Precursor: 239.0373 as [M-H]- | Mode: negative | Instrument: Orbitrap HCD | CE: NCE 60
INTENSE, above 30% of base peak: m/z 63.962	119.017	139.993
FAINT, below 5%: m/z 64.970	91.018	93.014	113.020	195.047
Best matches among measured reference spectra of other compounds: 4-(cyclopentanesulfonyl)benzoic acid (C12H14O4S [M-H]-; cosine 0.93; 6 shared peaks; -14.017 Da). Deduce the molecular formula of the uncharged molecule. C11H12O4S. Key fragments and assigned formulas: 139.993 C6H4O2S-, 119.017 C4H7O2S-, 63.962 O2S-. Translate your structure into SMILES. O=C(O)c1ccc(S(=O)(=O)C2CCC2)cc1. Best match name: 4-(cyclobutanesulfonyl)benzoic acid.
